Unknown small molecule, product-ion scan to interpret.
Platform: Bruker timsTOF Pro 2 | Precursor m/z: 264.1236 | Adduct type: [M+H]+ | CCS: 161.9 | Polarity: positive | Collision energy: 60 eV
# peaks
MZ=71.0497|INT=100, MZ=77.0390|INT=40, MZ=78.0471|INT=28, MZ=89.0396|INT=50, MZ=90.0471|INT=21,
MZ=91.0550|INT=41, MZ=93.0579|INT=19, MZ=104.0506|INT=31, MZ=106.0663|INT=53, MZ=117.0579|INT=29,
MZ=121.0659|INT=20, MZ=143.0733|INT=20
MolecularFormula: C14H17NO4. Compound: methyl 4-methyl-3-(oxolane-2-amido)benzoate. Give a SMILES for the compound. COC(=O)c1ccc(C)c(NC(=O)C2CCCO2)c1.
